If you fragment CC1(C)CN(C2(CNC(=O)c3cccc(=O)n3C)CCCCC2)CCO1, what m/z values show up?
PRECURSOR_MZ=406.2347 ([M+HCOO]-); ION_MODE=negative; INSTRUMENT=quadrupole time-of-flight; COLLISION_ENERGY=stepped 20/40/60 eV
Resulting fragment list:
108.046, 0.17 C6H6NO-
360.232, 1.00 C20H30N3O3-
361.229, 0.15
